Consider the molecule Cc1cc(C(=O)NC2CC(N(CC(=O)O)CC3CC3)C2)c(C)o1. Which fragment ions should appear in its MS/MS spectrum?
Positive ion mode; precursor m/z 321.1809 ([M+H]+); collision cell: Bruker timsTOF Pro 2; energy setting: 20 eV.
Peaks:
peak_mz: 192.1025; 321.1811; 123.0444; 267.1342; 182.1177; 128.0709; 275.1747; 130.0864
height: 100; 90; 82; 31; 11; 8; 7; 3
Collision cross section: 185.5
